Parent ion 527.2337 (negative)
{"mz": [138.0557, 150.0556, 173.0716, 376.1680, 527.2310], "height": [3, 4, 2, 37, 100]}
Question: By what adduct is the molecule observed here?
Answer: [M-H]-
Question: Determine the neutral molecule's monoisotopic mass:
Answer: 528.2406
Question: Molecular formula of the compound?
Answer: C27H36N4O5S
Question: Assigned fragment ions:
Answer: 376.1680 C22H22N3O3-; 150.0556 C8H8NO2-
Question: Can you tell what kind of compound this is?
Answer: Indolecarboxylic acids and derivatives
Question: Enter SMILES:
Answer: CCS(=O)(=O)N1CCC(C(C)n2c(C)c(C(=O)NCc3c(OC)cc(C)[nH]c3=O)c3ccccc32)CC1
Question: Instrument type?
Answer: Orbitrap ID-X
Question: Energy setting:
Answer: NCE 20%
